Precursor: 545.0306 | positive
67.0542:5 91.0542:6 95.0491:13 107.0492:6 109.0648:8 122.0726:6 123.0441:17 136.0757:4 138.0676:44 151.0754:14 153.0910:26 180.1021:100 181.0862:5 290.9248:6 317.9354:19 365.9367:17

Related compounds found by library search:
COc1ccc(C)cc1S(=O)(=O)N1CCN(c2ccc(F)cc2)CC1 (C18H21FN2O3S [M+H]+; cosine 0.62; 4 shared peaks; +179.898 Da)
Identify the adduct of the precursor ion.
[M+H]+
Monoisotopic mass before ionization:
544.0238
Proposed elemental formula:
C23H17Cl2F3N2O4S
Which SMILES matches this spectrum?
COc1cc2c(cc1OC)CN(C(=O)c1c(Sc3c(Cl)cccc3Cl)cc(C(F)(F)F)[nH]c1=O)C2
Instrument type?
Orbitrap ID-X, MSn scans merged into one pseudo-MS2
Which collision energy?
stepped or merged NCE 20/30/40/60
